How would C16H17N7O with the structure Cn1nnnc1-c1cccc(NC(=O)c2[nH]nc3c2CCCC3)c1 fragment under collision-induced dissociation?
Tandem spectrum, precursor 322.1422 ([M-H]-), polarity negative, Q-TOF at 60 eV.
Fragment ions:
strong (>30%): 93.0460 [C5H5N2-] 104.0377 [C6H4N2-] 117.0456 [C7H5N2-] 119.0612 [C7H7N2-] 121.0766 [C7H9N2-] 131.0491 158.0359 249.0791 251.0943 278.1061
medium (5-30%): 183.0305 [C9H3N4O-] 194.0722 [C12H8N3-] 222.1036 [C14H12N3-] 223.0620 248.0578 250.0769
Ion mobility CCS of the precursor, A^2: 181.4
